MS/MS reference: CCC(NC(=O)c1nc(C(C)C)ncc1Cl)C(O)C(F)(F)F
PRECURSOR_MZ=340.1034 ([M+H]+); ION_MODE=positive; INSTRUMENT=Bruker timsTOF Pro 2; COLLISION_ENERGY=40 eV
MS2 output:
155.0376;1.00 (C7H8ClN2+)
182.0485;0.97 (C8H9ClN3+)
112.9904;0.64 (C4H2ClN2+)
103.0358;0.24 (C5H5F2+)
211.0529;0.13
157.0536;0.11
322.0940;0.08 (C13H16ClF3N3O+)
123.0416;0.07 (C5H6F3+)
Collision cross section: 170.1
